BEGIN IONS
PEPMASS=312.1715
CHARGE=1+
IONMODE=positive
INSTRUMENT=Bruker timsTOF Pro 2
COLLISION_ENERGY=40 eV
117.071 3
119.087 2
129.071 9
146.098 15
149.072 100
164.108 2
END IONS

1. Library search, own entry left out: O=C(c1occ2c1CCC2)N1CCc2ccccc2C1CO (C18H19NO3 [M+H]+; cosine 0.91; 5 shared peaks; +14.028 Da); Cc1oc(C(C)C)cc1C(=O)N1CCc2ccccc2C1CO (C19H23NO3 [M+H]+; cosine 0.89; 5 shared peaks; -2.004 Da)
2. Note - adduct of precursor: [M+H]+
3. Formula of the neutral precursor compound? C18H21N3O2
4. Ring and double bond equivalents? 10
5. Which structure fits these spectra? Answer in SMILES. c12ccccc1CCN(C(=O)c1[nH]nc3c1CCCC3)C2CO
6. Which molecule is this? [2-(4,5,6,7-tetrahydro-2H-indazole-3-carbonyl)-1,2,3,4-tetrahydroisoquinolin-1-yl]methanol
